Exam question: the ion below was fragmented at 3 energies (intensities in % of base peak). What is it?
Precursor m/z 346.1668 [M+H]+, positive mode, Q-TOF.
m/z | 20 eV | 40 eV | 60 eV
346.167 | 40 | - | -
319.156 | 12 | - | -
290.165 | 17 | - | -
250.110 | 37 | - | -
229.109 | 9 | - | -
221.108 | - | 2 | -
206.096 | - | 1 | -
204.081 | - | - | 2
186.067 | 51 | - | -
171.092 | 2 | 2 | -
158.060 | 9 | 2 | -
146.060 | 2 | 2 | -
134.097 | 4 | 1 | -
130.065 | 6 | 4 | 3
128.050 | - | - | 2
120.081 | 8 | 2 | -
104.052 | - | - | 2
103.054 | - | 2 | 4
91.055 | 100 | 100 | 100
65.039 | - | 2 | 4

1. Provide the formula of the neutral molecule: C20H19N5O
2. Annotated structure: CC(C)(C#N)c1ccc(NC(=O)c2cn(Cc3ccccc3)nn2)cc1
